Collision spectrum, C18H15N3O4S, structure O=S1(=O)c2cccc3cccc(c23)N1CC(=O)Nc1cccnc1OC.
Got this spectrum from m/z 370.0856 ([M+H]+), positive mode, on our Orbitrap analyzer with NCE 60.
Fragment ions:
154.0651	999	C11H8N+
145.0648	760
155.0603	454
173.0296	434	C10H7NS+
218.0273	233	C11H8NO2S+
137.0345	150	C6H5N2O2+
127.0542	123	C10H7+
172.0217	115	C10H6NS+
